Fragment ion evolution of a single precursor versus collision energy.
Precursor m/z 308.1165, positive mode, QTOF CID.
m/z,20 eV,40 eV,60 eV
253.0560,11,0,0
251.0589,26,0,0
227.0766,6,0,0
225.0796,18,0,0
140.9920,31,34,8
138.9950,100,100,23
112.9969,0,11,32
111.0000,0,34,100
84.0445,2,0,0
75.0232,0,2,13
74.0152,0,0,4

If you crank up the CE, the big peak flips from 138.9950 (C7H4ClO+) to 111.0000 (C6H4Cl+).
Q: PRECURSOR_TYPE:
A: [M+H]+
Q: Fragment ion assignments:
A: 251.0589 C12H12ClN2O2+, 225.0796 C11H14ClN2O+, 138.9950 C7H4ClO+, 111.0000 C6H4Cl+, 75.0232 C6H3+
Q: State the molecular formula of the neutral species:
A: C15H18ClN3O2
Q: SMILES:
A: O=C(NC1CC1)N1CCN(C(=O)c2cccc(Cl)c2)CC1
